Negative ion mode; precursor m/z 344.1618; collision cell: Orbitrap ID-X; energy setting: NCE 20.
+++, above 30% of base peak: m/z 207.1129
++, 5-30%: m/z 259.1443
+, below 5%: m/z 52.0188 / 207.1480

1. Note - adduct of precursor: [M-H]-
2. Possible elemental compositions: C18H23N3O4 (+0.6 ppm), C11H29ClN5O3P (-1.7 ppm), C16H28NO5P (-4.2 ppm), C13H23F4N3O3 (+4.4 ppm); 24 CHNOPSFCl formulas within 5 ppm
3. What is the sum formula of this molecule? C18H23N3O4
4. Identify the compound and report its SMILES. C1C(NC(=O)C2CC(C(=O)O)=NN2c2ccccc2)CCOC1(C)C
